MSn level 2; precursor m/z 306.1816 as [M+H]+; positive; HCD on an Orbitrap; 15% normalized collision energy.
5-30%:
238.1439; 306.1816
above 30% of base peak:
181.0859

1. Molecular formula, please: C16H23N3O3
2. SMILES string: COc1cc(OC)c(OC)cc1CNCCCn1ccnc1
